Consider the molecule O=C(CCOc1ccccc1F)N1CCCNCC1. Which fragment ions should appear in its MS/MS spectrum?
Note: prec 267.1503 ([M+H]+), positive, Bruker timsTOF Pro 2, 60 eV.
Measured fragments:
strong (>30%): 97.0452 95.0298 77.0389
medium (5-30%): 125.0401 123.0352 101.1077 75.0230 74.0154
Collision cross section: 157.6
